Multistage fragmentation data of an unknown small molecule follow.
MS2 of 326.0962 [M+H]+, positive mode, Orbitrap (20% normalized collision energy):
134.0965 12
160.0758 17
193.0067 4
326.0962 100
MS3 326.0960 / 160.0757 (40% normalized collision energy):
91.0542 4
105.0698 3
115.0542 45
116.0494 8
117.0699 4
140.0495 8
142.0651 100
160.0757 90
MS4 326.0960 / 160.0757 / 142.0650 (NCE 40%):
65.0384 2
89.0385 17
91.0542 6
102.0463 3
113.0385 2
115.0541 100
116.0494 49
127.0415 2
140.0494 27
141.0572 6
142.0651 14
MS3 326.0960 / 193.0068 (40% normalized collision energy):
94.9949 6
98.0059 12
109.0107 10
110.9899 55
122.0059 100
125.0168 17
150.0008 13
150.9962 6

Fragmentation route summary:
C17H16N3O2S+, minus C7H6N2OS gives C10H10NO+, minus H2O gives C10H8N+
C17H16N3O2S+, minus C9H11N gives C8H5N2O2S+
Write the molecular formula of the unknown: C17H15N3O2S. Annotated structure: n1nc(-c2ccsc2)oc1CC(=O)N1CCc2ccccc2C1. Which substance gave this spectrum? 1-(1,2,3,4-TETRAHYDROISOQUINOLIN-2-YL)-2-[5-(THIOPHEN-3-YL)-1,3,4-OXADIAZOL-2-YL]ETHAN-1-ONE.
